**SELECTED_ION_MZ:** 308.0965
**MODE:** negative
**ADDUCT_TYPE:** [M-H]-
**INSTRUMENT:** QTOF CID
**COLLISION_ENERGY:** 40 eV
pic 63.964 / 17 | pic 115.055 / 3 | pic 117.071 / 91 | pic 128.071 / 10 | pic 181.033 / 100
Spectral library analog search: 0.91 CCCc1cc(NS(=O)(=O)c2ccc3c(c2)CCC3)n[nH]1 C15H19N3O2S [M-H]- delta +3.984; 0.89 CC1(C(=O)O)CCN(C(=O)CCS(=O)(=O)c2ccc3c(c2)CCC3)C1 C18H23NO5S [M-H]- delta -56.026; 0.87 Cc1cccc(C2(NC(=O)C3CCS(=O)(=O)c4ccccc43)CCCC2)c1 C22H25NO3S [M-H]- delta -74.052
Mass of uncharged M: 309.1035
What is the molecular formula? C15H19NO4S
Structure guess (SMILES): CC1CCC(C(=O)O)N1S(=O)(=O)C1CC1c1ccccc1
